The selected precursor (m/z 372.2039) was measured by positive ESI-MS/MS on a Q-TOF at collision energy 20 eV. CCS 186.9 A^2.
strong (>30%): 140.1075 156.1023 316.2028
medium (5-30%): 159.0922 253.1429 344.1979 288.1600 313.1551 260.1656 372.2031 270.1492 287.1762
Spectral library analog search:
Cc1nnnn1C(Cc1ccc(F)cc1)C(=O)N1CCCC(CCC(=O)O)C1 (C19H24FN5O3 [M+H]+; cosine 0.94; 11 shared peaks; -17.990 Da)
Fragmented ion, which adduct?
[M+H]+
If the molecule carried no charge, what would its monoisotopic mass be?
371.1957
Top-ranked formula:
C19H25N5O3
Annotation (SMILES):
Cc1nnnn1C(Cc1ccccc1)C(=O)N1CCCC(CCC(=O)O)C1
